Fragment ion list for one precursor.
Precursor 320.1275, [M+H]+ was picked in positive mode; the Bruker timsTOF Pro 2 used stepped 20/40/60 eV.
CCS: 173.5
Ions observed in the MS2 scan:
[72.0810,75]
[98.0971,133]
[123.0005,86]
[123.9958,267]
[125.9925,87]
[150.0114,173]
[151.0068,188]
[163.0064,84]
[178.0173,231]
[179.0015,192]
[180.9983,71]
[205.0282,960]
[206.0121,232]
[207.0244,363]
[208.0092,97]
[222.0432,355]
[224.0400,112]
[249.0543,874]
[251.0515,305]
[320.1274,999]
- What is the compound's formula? C15H18ClN5O
- SMILES: O=C(NCCN1CCCC1)c1cc(Cl)ccc1-n1cncn1
